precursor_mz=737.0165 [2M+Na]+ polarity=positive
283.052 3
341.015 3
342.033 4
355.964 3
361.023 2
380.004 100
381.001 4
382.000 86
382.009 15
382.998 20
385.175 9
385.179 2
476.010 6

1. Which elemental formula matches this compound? C13H16BrN3O2S
2. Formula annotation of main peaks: 380.004 C13H16BrN3NaO2S+
3. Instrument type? Bruker timsTOF Pro 2
4. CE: 40 eV
